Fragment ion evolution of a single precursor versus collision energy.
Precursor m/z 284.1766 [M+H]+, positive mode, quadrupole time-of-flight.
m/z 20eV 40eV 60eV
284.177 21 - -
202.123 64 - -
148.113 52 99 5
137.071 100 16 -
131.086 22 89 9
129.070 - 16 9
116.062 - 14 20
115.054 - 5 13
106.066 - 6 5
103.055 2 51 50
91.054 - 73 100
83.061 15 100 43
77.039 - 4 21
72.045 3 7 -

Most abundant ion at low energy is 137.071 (C7H9N2O+); at high energy it is 91.054 (C7H7+).
Fragments	202.123 C13H16NO+; 148.113 C10H14N+; 137.071 C7H9N2O+; 131.086 C10H11+; 129.070 C10H9+; 116.062 C9H8+; 115.054 C9H7+; 103.055 C8H7+
Formula	C17H21N3O
Smiles	Cc1cnn(CCC(=O)NCC2(c3ccccc3)CC2)c1
